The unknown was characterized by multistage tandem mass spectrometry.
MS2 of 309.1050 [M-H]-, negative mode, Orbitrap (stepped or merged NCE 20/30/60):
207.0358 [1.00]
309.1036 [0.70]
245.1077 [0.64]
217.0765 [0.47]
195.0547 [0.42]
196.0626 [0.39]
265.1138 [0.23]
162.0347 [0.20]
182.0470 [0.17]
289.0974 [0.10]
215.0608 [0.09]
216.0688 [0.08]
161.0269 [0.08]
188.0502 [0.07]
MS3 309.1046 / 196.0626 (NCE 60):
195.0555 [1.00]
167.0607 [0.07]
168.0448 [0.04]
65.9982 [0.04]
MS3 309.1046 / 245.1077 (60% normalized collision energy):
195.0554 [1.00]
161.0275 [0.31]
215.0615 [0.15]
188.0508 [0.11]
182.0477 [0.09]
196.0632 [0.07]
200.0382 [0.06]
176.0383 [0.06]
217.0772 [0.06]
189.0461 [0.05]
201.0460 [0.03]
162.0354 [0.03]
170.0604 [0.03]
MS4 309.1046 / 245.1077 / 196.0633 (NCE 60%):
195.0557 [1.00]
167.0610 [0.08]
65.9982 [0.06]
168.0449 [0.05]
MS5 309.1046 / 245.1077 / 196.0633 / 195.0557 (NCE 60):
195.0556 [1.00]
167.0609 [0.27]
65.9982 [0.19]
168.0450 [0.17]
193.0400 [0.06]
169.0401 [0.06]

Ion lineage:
C15H15F2N2O3-, minus CHFO2 gives C14H14FN2O-
Formula	C15H16F2N2O3
Smiles	CCCNc1c(F)cc2c(=O)c(C(=O)O)cn(CC)c2c1F
